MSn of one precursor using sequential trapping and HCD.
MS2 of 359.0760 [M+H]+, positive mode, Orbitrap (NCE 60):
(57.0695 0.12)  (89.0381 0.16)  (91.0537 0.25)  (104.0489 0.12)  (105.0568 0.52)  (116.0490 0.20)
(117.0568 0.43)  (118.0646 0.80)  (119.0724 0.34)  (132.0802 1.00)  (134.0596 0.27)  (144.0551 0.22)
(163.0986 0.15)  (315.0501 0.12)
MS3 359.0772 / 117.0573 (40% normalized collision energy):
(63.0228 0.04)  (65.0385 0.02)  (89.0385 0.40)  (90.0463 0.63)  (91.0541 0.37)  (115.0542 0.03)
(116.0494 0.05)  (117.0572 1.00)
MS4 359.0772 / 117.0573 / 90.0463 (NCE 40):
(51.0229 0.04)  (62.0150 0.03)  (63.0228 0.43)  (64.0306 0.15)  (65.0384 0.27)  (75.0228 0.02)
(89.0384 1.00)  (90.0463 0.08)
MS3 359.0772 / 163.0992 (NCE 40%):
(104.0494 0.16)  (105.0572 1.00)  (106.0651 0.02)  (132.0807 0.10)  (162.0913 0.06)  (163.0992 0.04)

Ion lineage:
C16H15ClF3N2O2+, minus C8H8ClF3NO2 gives C8H7N+, minus CHN gives C7H6+
C16H15ClF3N2O2+, minus C6H2ClF3NO gives C10H13NO+
1. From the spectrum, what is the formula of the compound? C16H14ClF3N2O2
2. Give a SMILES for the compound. FC(F)(F)c1cnc(Oc2ccc(N3CCOCC3)cc2)c(Cl)c1
